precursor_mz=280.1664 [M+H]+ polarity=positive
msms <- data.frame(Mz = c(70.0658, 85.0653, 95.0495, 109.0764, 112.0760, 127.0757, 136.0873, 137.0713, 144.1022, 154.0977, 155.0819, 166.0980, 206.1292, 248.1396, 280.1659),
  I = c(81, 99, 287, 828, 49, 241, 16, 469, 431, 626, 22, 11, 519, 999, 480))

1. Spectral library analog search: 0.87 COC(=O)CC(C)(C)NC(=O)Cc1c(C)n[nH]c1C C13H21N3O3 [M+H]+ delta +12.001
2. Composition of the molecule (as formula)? C14H21N3O3
3. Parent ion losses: CH4O (methanol) to 248.1396
4. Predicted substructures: ester; amide; methoxy; pyrazole
5. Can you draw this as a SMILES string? COC(=O)CC1(NC(=O)Cc2c(C)n[nH]c2C)CCC1
6. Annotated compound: methyl 2-{1-[2-(3,5-dimethyl-1H-pyrazol-4-yl)acetamido]cyclobutyl}acetate
7. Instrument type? Bruker timsTOF Pro 2
8. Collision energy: 20 eV
9. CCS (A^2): 170.8
